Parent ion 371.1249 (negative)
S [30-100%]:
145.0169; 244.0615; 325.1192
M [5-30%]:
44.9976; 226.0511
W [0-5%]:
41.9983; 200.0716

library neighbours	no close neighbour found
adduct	[M+HCOO]-
formula	C18H18N2O4
precursor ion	C19H19N2O6-
fragments	325.1192 C18H17N2O4-; 226.0511 C13H8NO3-; 145.0169 C8H3NO2-
neutral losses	CH2O2 (formic acid from the adduct) to 325.1192
diagnostic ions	41.9983 = cyanate
smiles	CC(C)CNC(=O)c1ccc2c(c1)C(=O)N(Cc1ccco1)C2=O
instrument	Orbitrap ID-X, MSn scans merged into one pseudo-MS2
collision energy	NCE 15/20/40/60 merged
